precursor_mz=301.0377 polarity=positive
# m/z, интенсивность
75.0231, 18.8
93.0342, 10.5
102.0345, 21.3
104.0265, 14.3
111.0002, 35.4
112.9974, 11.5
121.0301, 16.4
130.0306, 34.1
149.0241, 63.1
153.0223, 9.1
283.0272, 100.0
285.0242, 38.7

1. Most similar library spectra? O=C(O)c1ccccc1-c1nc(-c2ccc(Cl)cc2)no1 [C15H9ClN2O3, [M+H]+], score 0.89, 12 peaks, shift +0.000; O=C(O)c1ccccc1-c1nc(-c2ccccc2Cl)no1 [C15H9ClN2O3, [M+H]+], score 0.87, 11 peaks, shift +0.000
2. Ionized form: [M+H]+
3. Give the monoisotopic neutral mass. 300.0302
4. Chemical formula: C15H9ClN2O3
5. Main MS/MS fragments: 283.0272 C15H8ClN2O2+; 130.0306 C8H4NO+; 111.0002 C6H4Cl+
6. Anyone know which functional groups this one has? carboxylic acid; benzene ring; aryl chloride
7. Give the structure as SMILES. O=C(O)c1ccccc1-c1nc(-c2cccc(Cl)c2)no1
8. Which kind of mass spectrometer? Bruker timsTOF Pro 2
9. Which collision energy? 20/40/60 eV combined
10. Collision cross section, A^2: 162.1
